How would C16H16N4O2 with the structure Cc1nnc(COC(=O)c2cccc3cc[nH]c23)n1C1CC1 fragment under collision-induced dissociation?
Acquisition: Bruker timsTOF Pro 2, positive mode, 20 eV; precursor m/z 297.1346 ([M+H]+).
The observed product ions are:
136.088 999 C7H10N3+
144.045 347 C9H6NO+
154.098 44 C7H12N3O+
279.124 122 C16H15N4O+
297.135 612 C16H17N4O2+
